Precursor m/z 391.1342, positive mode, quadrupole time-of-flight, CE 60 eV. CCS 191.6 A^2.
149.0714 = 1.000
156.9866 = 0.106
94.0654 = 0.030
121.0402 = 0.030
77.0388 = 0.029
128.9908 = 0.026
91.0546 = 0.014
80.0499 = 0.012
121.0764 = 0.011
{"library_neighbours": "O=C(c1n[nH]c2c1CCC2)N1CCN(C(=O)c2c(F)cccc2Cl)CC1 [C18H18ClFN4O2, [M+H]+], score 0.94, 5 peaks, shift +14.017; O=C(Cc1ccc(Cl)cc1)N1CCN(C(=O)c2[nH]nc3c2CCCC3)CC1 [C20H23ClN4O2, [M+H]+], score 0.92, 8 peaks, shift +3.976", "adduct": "[M+H]+", "neutral_mass": "390.1259", "formula": "C19H20ClFN4O2", "groups": "amide; benzene ring; piperazine; pyrazole; aryl fluoride; aryl chloride", "name": "3-[4-(4-chloro-2-fluorobenzoyl)piperazine-1-carbonyl]-4,5,6,7-tetrahydro-2H-indazole", "smiles": "O=C(c1ccc(Cl)cc1F)N1CCN(C(=O)c2[nH]nc3c2CCCC3)CC1"}
